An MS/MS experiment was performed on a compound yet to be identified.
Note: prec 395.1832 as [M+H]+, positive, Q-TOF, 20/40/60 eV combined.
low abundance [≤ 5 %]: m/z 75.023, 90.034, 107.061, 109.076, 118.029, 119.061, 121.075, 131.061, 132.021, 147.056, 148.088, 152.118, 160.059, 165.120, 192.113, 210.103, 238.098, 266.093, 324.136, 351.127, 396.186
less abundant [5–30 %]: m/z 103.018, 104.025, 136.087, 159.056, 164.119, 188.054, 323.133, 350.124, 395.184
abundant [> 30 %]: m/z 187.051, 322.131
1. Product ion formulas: 322.131 C17H16N5O2+, 187.051 C10H7N2O2+, 159.056 C9H7N2O+
2. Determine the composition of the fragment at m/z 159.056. C9H7N2O+
3. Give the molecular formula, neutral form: C20H22N6O3
4. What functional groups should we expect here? amide; benzene ring; pyrazole
5. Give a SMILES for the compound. n1cc2c(n1C)CCN(C(=O)c1ccc(-c3nc(C)no3)cc1)C2C(=O)N(C)C
